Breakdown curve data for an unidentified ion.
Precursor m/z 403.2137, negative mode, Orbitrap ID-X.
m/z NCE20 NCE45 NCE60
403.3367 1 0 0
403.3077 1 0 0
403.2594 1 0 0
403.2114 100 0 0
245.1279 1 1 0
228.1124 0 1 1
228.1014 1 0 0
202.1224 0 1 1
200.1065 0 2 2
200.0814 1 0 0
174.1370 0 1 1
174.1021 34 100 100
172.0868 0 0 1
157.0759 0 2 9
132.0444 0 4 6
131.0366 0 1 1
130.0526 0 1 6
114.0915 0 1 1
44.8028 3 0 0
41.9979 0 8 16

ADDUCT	[M-H]-
FORMULA	C24H28N4O2
SMILES	CC(C)CC(C(=O)NCCCc1nc2ccccc2[nH]1)N1Cc2ccccc2C1=O
